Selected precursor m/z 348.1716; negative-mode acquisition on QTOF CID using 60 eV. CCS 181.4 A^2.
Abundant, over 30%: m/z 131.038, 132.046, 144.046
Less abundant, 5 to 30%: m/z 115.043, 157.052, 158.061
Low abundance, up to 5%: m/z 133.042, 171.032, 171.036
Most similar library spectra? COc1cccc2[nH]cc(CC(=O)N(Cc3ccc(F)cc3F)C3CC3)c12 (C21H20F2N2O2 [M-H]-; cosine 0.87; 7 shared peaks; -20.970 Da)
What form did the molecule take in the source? [M-H]-
Which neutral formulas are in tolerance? C13H24F5N3O2 (0.0 ppm), C21H23N3O2 (-0.4 ppm), C10H26ClF2N7O2 (-4.5 ppm), C10H25F2N5O6 (+4.5 ppm), C10H23N9O5 (-9.6 ppm); 37 CHNOPSFCl formulas within 10 ppm
Q: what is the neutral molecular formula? C21H23N3O2
Canonical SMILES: CCOc1cccc2[nH]cc(CC(=O)N(Cc3cccnc3)C3CC3)c12
